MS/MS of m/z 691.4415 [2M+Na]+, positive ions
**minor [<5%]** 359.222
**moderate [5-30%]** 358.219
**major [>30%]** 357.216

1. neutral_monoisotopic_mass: 334.2256
2. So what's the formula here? C19H30N2O3
3. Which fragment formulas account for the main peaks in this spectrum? 357.216 C19H30N2NaO3+
4. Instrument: Bruker timsTOF Pro 2
5. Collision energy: 60 eV
6. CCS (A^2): 265.5
